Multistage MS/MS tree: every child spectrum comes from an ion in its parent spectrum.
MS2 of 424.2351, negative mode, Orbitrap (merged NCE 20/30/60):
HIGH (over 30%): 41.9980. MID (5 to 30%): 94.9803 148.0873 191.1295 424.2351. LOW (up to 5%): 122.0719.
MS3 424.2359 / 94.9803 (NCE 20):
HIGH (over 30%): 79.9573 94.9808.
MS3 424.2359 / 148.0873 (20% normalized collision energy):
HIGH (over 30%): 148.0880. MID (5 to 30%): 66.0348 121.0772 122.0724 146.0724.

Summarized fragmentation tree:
C23H30N5O3-, minus C15H20N2O3 gives C8H10N3-
Question: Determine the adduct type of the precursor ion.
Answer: [M-H]-
Question: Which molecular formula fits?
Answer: C23H31N5O3
Question: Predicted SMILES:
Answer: N1(C(=O)CC(C)Cc2ccccc2OC)CCN(c2nnc(C)c(C)c2C(N)=O)CC1
